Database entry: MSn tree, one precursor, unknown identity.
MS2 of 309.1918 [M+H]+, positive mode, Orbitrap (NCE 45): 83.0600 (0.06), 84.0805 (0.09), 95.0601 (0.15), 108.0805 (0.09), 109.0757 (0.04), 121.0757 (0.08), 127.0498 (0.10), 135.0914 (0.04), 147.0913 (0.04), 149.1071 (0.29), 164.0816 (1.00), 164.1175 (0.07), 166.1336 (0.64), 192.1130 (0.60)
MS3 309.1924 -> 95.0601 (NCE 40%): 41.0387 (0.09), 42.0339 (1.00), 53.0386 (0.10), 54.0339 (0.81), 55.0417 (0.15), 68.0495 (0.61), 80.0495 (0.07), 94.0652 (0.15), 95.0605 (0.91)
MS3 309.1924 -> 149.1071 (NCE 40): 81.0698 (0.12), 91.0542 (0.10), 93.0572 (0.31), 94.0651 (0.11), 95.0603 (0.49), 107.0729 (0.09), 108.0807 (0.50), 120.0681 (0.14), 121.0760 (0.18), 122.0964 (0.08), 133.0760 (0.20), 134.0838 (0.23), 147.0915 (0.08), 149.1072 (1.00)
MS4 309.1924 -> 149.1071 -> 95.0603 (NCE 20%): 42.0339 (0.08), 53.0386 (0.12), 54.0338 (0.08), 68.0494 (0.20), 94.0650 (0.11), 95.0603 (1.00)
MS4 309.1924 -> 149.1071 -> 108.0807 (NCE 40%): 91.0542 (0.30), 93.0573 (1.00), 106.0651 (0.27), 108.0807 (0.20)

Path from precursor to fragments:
C15H25N4O3+ -(C10H18N2O3)-> C5H7N2+
C15H25N4O3+ -(C6H12N2O3)-> C9H13N2+ -(C4H6)-> C5H7N2+
C15H25N4O3+ -(C6H12N2O3)-> C9H13N2+ -(C2H3N)-> C7H10N+
FORMULA: C15H24N4O3
SMILES: O1CCOC(CNC(=O)N2CCC(c3cncn3C)CC2)C1
